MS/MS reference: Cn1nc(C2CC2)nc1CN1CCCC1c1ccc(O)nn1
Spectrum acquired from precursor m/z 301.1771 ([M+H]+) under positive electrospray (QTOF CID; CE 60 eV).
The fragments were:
149.0711 : 0.97
147.0557 : 1.00
134.0477 : 0.80
123.0553 : 0.10
121.0761 : 0.09
109.0396 : 0.07
104.0500 : 0.11
97.0399 : 0.14
94.0650 : 0.18
82.0647 : 0.14
77.0381 : 0.08
